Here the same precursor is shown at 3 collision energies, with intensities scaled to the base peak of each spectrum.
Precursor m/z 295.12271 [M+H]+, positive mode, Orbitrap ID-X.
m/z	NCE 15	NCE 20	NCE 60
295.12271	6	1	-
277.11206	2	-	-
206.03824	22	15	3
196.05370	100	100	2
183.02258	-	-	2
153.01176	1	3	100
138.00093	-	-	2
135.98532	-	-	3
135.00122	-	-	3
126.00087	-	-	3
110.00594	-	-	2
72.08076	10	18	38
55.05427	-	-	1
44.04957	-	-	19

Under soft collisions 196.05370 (C8H10N3OS+) leads; under hard collisions 153.01176 (C6H5N2OS+) leads.
- Give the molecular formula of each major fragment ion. 206.03824 C9H8N3OS+; 196.05370 C8H10N3OS+; 153.01176 C6H5N2OS+; 72.08076 C4H10N+; 44.04957 C2H6N+
- Best-fit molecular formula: C13H18N4O2S
- What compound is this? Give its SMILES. CCCC(N)C(=O)N(C)Cc1nc(=O)c2sccc2[nH]1
